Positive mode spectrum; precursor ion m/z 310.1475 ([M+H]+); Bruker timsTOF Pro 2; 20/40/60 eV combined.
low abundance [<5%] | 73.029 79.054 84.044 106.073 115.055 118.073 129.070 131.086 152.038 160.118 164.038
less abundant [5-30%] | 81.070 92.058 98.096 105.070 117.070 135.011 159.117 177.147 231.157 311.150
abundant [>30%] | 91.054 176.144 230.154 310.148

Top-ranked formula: C16H23NO3S
Which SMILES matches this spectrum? CC1(c2ccccc2)CCCN(C(=O)CCS(C)(=O)=O)C1
